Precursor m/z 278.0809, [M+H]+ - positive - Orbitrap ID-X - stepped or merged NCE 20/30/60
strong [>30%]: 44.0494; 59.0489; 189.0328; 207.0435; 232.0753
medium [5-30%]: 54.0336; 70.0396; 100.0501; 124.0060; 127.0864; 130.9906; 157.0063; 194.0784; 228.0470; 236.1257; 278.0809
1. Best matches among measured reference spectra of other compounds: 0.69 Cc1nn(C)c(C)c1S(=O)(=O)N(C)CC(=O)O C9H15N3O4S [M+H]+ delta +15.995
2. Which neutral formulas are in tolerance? C7H9F2N7O3 (+0.5 ppm), C5H11F4N7S (+1.2 ppm), C9H15N3O5S (+1.4 ppm), C9H13ClFN5O2 (-2.0 ppm), C10H8FN7O2 (+4.6 ppm); 20 CHNOPSFCl formulas within 5 ppm
3. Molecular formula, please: C9H15N3O5S
4. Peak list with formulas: 232.0753 C8H14N3O3S+, 189.0328 C6H9N2O3S+, 130.9906 C3H3N2O2S+, 127.0864 C6H11N2O+, 124.0060 C2H6NO3S+, 59.0489 C3H7O+, 54.0336 C3H4N+, 44.0494 C2H6N+
5. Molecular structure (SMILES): COCCn1cc(S(=O)(=O)N(C)CC(=O)O)cn1
